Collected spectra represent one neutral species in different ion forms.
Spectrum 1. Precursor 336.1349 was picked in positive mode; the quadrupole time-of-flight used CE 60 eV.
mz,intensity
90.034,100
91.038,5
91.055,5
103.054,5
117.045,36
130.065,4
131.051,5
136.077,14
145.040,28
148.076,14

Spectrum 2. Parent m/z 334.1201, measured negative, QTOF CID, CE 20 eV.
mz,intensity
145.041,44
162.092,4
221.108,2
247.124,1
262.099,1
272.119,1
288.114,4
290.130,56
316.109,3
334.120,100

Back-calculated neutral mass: 335.1276 from 336.1349 as [M+H]+, 335.1274 from 334.1201 as [M-H]-.
What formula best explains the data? C19H17N3O3. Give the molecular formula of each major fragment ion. from the [M+H]+ precursor, 148.076 C9H10NO+, 145.040 C8H5N2O+, 136.077 C8H10NO+, 117.045 C7H5N2+, 90.034 C6H4N+. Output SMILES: CC1CCN(C(=O)c2n[nH]c(=O)c3ccccc23)c2c(O)cccc21. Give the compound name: 4-(8-hydroxy-4-methyl-1,2,3,4-tetrahydroquinoline-1-carbonyl)-1,2-dihydrophthalazin-1-one.
